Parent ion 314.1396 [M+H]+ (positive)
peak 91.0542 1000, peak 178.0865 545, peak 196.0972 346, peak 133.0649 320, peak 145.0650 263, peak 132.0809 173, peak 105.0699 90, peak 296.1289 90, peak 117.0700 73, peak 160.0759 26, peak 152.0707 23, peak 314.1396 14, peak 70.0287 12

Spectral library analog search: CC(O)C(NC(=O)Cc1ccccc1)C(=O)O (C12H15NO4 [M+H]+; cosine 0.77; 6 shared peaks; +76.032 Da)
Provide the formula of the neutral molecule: C18H19NO4
Interpreted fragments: 296.1289 C18H18NO3+, 196.0972 C10H14NO3+, 178.0865 C10H12NO2+, 145.0650 C10H9O+, 133.0649 C9H9O+, 132.0809 C9H10N+, 105.0699 C8H9+, 91.0542 C7H7+
How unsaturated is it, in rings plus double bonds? 10
Chemical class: Phenylpropanoids and polyketides / Phenylpropanoic acids
What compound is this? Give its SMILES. O=C(O)C(Cc1ccccc1)CN(O)C(=O)Cc1ccccc1
Which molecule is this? CPA inhibitor
Instrument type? Orbitrap ID-X
Energy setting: NCE 20%
